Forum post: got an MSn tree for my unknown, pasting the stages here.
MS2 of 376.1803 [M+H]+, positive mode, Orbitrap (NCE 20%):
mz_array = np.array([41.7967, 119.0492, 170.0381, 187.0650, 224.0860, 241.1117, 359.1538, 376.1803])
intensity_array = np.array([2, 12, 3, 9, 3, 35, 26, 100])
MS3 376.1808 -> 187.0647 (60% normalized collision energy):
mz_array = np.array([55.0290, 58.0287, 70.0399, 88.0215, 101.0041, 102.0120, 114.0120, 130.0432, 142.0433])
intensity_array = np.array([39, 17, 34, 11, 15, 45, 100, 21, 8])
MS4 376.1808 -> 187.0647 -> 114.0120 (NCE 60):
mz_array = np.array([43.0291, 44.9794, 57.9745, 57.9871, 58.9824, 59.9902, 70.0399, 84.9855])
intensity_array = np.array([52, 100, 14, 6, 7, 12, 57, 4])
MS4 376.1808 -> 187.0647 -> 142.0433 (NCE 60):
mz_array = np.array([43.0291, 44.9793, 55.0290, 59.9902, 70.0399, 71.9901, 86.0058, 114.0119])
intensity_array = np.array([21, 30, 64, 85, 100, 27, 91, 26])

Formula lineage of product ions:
C18H26N5O2S+ -(C12H15NO)-> C6H11N4OS+ -(CH3NO)-> C5H8N3S+
- State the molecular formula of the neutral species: C18H25N5O2S
- Tentative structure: CCn1c(SCC(N)=O)nnc1C(NC(=O)c1cccc(C)c1)C(C)C
